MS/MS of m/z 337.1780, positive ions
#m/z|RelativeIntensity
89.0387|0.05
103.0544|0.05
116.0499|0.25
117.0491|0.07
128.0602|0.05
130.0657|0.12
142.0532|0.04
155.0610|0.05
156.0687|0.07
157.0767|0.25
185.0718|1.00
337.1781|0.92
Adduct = [M+H]+
Candidate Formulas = C17H33ClS2 (-1.5 ppm), C17H24F4O2 (-1.5 ppm), C18H20N6O (+2.6 ppm), C15H24N6OS (-7.5 ppm), C9H23F3N6O4 (-7.6 ppm); 39 CHNOPSFCl formulas within 10 ppm
Formula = C18H20N6O
Fragments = 185.0718 C11H9N2O+; 157.0767 C10H9N2+; 156.0687 C10H8N2+; 130.0657 C9H8N+; 116.0499 C8H6N+
Rdbe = 12
Smiles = CCc1nnc2n1CCN(C(=O)c1ccc(-n3ccc(C)n3)cc1)C2
Instrument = Bruker timsTOF Pro 2
Collision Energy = 20/40/60 eV combined
Ccs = 190.6
